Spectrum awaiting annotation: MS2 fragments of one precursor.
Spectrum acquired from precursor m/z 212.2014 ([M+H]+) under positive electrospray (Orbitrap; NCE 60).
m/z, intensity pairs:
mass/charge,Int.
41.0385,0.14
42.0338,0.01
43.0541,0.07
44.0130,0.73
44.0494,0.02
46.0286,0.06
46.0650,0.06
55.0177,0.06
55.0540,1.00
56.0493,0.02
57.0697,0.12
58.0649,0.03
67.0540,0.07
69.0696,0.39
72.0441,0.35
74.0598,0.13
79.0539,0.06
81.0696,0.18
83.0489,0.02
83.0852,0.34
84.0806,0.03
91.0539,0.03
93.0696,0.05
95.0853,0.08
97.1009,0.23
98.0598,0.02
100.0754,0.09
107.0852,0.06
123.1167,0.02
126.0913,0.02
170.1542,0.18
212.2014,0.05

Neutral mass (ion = [M+H]+): 212.2014 - 1.0073 = 211.1941 Da.
One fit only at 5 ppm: C13H25NO (error +2.4 ppm, ring plus double bond equivalents 2).
Given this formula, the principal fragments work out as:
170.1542 C10H20NO+, loss of propene (C3H6)
97.1009 C7H13+, loss of C6H13NO
83.0852 C6H11+, loss of C7H15NO
72.0441 C3H6NO+, loss of C10H20
69.0696 C5H9+, loss of C8H17NO
55.0540 C4H7+, loss of C9H19NO
44.0130 CH2NO+, loss of C12H24
Proposed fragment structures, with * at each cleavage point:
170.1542 *C1CCC(C)CC1C(=O)NCC
97.1009 *C1CCC(C)CC1*
83.0852 *CCC(*)C(C)C
72.0441 *C(=O)NCC
Identified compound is Ethyl menthane carboxamide; C13H25NO; CCNC(=O)C1CC(C)CCC1C(C)C
